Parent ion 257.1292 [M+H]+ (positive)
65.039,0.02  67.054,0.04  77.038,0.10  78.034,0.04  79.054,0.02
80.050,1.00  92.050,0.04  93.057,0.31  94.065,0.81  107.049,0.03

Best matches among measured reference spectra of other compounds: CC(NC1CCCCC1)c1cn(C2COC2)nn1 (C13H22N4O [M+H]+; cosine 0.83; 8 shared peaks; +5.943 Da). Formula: C15H16N2O2. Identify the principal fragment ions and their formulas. 94.065 C6H8N+, 93.057 C6H7N+, 80.050 C5H6N+. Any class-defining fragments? 77.038 = phenyl. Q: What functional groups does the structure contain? amide; phenol; benzene ring; pyridine. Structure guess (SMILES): Cc1ccc(O)c(C(=O)N(C)Cc2cccnc2)c1. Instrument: Bruker timsTOF Pro 2. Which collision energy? 60 eV. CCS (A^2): 163.8.
